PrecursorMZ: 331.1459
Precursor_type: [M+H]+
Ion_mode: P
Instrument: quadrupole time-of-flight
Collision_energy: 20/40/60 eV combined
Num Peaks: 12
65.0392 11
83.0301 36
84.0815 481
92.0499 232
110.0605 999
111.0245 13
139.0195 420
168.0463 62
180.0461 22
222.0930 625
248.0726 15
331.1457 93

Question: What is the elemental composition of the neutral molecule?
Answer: C18H19FN2O3
Question: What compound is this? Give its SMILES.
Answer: C1(Oc2cccc(C)n2)CCN(C(=O)c2c(O)cccc2F)CC1
